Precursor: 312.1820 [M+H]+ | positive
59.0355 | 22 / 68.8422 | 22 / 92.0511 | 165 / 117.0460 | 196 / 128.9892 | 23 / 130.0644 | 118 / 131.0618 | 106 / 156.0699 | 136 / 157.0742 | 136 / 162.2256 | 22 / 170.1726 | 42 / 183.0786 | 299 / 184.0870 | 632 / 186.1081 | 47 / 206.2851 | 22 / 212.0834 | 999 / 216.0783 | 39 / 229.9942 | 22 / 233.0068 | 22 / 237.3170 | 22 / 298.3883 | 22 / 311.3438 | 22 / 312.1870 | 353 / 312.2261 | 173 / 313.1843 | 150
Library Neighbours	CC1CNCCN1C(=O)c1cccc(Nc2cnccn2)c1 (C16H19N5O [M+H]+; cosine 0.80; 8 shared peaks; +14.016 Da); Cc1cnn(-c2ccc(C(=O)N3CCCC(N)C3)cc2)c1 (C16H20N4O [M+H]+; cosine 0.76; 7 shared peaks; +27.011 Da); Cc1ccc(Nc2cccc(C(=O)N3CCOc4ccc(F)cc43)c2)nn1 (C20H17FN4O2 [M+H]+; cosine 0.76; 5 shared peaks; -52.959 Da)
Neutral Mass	311.1746
Formula	C17H21N5O
Fragments	212.0834 C12H10N3O+, 184.0870 C11H10N3+, 156.0699 C10H8N2+, 117.0460 C7H5N2+, 92.0511 C6H6N+
Rdbe	10
Smiles	Cc1ccc(Nc2cccc(C(=O)N3CCNCC3C)c2)nn1
Name	6-methyl-N-[3-(2-methylpiperazine-1-carbonyl)phenyl]pyridazin-3-amine
Instrument	Bruker timsTOF Pro 2
Collision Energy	stepped 20/40/60 eV
Ccs	201.8
